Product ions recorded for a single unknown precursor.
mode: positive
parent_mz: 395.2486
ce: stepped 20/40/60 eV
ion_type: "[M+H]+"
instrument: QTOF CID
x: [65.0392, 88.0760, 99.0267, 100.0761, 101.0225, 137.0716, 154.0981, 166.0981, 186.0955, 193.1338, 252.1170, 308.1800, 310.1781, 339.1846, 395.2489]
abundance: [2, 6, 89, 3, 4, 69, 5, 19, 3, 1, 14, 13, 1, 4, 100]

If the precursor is [M+H]+, then M = 395.2486 - 1.0073 = 394.2413 Da.
Within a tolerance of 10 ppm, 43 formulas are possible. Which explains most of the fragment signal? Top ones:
C13H34N10S2 +1.0 ppm, 97%
C20H34N4O2S +2.7 ppm, 100%
C15H35ClN8S +4.9 ppm, 98%
C17H32F2N4O4 +5.5 ppm, 93%
C13H31FN10OS +6.6 ppm, 94%
Selected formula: C20H34N4O2S (error +2.7 ppm, RDBE 6).
Sub-formulas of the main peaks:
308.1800 C16H26N3OS+, loss of morpholine (C4H9NO)
252.1170 C12H18N3OS+, loss of C8H17NO
166.0981 C8H12N3O+, loss of C12H23NOS
154.0981 C7H12N3O+, loss of C13H23NOS
137.0716 C7H9N2O+, loss of C13H26N2OS
99.0267 C5H7S+, loss of C15H28N4O2
88.0760 C4H10NO+, loss of C16H25N3OS
Matched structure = 1-tert-butyl-N-{[3-(morpholin-4-yl)thiolan-3-yl]methyl}-5-(propan-2-yl)-1H-pyrazole-3-carboxamide, C20H34N4O2S, CC(C)c1cc(C(=O)NCC2(N3CCOCC3)CCSC2)nn1C(C)(C)C
